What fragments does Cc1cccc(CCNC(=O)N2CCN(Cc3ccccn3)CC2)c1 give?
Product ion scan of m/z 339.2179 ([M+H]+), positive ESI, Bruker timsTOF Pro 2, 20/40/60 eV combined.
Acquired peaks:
70.0655,24  84.0685,28  92.0502,83  99.0924,116
135.0925,129  176.1189,23  178.1350,999
